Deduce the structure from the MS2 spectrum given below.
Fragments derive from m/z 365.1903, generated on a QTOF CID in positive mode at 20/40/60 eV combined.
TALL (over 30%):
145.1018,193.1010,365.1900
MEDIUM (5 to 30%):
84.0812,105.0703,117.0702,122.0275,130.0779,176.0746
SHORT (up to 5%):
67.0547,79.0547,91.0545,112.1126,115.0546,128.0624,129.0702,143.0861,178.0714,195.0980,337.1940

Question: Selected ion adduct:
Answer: [M+H]+
Question: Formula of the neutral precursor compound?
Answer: C19H28N2O3S
Question: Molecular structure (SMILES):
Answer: CCS(=O)(=O)N1CCC(NC(=O)Cc2ccc3c(c2)CCCC3)CC1
